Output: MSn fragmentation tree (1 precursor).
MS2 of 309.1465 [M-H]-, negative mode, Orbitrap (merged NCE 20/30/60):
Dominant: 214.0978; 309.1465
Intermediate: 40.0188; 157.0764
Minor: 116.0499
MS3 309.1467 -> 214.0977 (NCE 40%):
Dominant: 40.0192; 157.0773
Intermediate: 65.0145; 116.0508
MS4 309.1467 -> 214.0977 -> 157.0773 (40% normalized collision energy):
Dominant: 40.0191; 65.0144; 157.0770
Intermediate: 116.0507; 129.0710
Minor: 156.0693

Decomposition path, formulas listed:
C16H17N6O- -(C4H5N3)-> C12H12N3O- -(C2H3NO)-> C10H9N2-
Which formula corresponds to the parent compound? C16H18N6O. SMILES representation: Cc1ccc(-c2cc(C(=O)N(C)Cc3n[nH]c(C)n3)[nH]n2)cc1.
